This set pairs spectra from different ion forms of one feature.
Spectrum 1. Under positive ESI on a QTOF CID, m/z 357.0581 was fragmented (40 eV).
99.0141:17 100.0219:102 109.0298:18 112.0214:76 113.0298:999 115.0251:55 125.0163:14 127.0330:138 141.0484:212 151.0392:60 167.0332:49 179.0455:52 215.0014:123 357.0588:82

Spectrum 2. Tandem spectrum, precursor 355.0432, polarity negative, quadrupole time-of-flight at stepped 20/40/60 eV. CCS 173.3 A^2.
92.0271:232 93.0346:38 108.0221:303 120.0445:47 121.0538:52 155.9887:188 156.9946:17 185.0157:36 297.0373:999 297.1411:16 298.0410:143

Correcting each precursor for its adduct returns 356.0508 from 357.0581 as [M+H]+, 356.0505 from 355.0432 as [M-H]-.
Write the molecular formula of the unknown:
C14H16N2O5S2
Assign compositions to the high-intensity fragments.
from the [M-H]- precursor, 297.0373 C12H13N2O3S2-, 155.9887 C6H4O3S-, 93.0346 C6H5O-, 92.0271 C6H4O-
Enter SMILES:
Cc1ncsc1CN(C)S(=O)(=O)c1ccc(OCC(=O)O)cc1
Structure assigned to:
2-(4-{methyl[(4-methyl-1,3-thiazol-5-yl)methyl]sulfamoyl}phenoxy)acetic acid
